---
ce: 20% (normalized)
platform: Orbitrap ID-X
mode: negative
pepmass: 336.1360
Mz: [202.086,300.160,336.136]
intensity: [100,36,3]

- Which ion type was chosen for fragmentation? [M+Cl]-
- What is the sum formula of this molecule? C18H23NO3
- Best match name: N-(2,5-dimethylphenyl)-2-oxo-1-oxaspiro[4.5]decane-4-carboxamide
- Canonical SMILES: Cc1ccc(C)c(NC(=O)C2CC(=O)OC23CCCCC3)c1
